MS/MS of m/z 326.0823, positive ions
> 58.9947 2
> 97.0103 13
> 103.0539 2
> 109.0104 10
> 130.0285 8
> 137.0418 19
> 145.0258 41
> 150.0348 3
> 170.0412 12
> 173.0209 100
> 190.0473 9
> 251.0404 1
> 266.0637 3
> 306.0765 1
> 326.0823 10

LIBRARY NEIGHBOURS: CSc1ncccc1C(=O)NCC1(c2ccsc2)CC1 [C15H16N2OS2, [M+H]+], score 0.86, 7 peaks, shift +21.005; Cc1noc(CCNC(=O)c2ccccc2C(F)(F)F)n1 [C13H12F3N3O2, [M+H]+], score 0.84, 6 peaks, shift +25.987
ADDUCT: [M+H]+
NEUTRAL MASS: 325.0748
CANDIDATE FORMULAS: C9H14F2N5O4P (-0.4 ppm), C10H13F6NO4 (+0.5 ppm), C16H14F3NOS (+0.6 ppm), C15H13F2NO5 (-3.6 ppm); 38 CHNOPSFCl formulas within 5 ppm
FORMULA: C16H14F3NOS
GROUPS: amide, benzene ring, thiophene, trifluoromethyl
SMILES: O=C(NCC1(c2cccs2)CC1)c1ccccc1C(F)(F)F
INSTRUMENT: Orbitrap ID-X
COLLISION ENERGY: merged NCE 20/30/60
